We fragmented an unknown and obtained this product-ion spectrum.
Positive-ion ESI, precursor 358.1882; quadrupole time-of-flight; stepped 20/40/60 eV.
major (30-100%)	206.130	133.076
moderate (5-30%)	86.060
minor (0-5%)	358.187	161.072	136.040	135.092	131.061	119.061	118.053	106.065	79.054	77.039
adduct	[M+H]+
formula	C18H23N5O3
smiles	COc1ncccc1C(=O)NC1CCCc2cn(CC(=O)N(C)C)nc21
